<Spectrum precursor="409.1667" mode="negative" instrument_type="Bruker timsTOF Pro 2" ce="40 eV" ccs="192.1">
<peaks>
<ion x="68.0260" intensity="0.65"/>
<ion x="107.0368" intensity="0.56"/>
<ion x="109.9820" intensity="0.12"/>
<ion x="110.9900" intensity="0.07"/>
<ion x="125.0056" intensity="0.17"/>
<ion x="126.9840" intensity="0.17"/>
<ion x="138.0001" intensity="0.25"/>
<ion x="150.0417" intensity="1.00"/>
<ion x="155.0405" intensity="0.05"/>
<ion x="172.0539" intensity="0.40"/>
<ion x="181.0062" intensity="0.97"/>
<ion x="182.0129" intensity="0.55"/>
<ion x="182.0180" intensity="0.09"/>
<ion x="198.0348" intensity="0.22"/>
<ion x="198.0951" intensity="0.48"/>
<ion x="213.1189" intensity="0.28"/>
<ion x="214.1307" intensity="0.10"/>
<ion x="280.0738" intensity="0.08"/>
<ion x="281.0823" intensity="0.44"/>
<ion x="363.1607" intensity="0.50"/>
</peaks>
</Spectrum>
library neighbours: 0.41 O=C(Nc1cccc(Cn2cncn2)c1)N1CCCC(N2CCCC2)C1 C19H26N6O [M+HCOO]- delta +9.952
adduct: [M+HCOO]-
candidate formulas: C16H24N6O2S (+1.0 ppm), C11H24F4N6OS (+4.5 ppm), C18H24F4O3 (+6.4 ppm), C13H28N6O2S2 (-8.3 ppm); 72 CHNOPSFCl formulas within 10 ppm
formula: C16H24N6O2S
fragments: 363.1607 C16H23N6O2S-, 182.0129 C5H4N5OS-, 181.0062 C7H5N2O2S-, 150.0417 C5H4N5O-, 68.0260 C2H2N3-
smiles: CC(C)C(Sc1nnc(Cn2cncn2)o1)C(=O)NC1CCCCC1
